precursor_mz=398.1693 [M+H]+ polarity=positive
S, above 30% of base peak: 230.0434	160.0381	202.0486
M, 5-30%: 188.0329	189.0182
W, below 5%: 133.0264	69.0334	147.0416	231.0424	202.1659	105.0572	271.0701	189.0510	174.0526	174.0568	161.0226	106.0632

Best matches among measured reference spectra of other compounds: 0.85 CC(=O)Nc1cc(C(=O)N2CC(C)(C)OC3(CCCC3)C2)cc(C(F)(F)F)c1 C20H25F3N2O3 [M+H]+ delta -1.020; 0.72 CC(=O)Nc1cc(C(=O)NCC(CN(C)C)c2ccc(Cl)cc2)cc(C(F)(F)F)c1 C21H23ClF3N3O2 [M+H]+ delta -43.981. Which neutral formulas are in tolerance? C19H22F3N3O3 (+1.8 ppm), C9H20F5N9O3 (+2.8 ppm), C15H26F6NO2P (+3.7 ppm), C16H24ClF4N5 (-9.1 ppm); 107 CHNOPSFCl formulas within 10 ppm. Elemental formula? C19H22F3N3O3. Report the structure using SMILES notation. CC(=O)Nc1cc(C(=O)N2CCC(NC(=O)C3CC3)CC2)cc(C(F)(F)F)c1. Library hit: N-{1-[3-acetamido-5-(trifluoromethyl)benzoyl]piperidin-4-yl}cyclopropanecarboxamide. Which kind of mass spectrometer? Bruker timsTOF Pro 2. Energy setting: 60 eV. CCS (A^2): 196.0.
